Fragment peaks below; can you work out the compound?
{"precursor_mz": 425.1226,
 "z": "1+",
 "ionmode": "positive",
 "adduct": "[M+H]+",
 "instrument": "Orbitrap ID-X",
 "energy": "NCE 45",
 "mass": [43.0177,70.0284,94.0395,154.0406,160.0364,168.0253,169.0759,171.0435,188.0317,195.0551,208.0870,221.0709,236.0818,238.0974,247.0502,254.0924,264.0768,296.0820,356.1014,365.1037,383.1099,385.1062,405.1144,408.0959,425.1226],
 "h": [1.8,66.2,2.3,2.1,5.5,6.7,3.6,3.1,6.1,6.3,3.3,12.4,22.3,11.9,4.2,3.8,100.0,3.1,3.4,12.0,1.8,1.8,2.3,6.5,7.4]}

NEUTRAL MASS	424.1147
PRECURSOR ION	C22H16F3N4O2+
FRAGMENTS	365.1037 C22H13N4O2+; 264.0768 C15H10N3O2+; 238.0974 C14H12N3O+; 236.0818 C14H10N3O+; 221.0709 C14H9N2O+
FORMULA	C22H15F3N4O2
RDBE	16
GROUPS	amide; benzene ring; pyrimidine; trifluoromethyl
SMILES	Nc1nccc(Oc2ccc3c(C(=O)Nc4cccc(C(F)(F)F)c4)cccc3c2)n1
